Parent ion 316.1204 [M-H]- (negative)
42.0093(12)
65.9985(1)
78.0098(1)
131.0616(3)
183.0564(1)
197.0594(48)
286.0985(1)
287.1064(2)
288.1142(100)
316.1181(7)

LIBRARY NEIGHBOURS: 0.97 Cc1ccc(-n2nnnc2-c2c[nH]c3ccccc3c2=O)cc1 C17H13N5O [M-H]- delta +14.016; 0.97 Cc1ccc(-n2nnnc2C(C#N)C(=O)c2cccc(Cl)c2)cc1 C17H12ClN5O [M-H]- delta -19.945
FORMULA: C18H15N5O
GROUPS: benzene ring
SMILES: Cc1ccc(-c2oncc2-c2nnnn2-c2ccc(C)cc2)cc1
INSTRUMENT: Orbitrap ID-X, MSn scans merged into one pseudo-MS2
COLLISION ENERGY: stepped or merged NCE 20/30/40/60
